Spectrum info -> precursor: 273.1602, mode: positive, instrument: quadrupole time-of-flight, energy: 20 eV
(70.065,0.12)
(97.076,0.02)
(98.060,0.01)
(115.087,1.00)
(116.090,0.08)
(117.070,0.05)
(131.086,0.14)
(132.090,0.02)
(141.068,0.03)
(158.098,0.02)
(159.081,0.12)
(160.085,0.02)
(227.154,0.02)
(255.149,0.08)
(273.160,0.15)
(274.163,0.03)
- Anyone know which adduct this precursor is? [M+H]+
- Which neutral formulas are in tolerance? C16H20N2O2 (+1.6 ppm), C11H23F3N2S (-1.8 ppm), C13H24ClF3 (+3.9 ppm), C10H22F2N2O4 (-6.8 ppm), C9H17FN8O (+7.3 ppm); 13 CHNOPSFCl formulas within 10 ppm
- Determine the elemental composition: C16H20N2O2
- Which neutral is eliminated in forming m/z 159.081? C5H10N2O
- Rings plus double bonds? 8
- Groups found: amide, lactam, benzene ring
- Resolved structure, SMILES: O=C(CC1CC1c1ccccc1)NC1CCCNC1=O
